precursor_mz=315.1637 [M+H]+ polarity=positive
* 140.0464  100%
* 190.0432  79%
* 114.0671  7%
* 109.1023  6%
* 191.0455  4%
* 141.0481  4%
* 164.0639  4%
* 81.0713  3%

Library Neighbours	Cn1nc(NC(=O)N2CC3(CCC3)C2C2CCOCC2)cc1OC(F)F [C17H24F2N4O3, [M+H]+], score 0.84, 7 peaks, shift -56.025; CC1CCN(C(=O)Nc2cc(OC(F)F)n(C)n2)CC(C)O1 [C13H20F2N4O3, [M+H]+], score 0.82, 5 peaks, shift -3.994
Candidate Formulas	C14H20F2N4O2 (+3.2 ppm), C10H27N4O3PS (+7.2 ppm), C11H24F2N4O2S (-7.6 ppm), C13H22N4O5 (-8.3 ppm), C9H23FN6O3S (+8.9 ppm); 32 CHNOPSFCl formulas within 10 ppm
Formula	C14H20F2N4O2
Fragments	190.0432 C6H6F2N3O2+; 164.0639 C5H8F2N3O+; 140.0464 C5H6N3O2+; 114.0671 C4H8N3O+; 109.1023 C8H13+
Groups	urea; pyrazole
Smiles	Cn1nc(NC(=O)NCC2(C3CC3)CCC2)cc1OC(F)F
Instrument	Bruker timsTOF Pro 2
Collision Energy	40 eV
Ccs	262.1
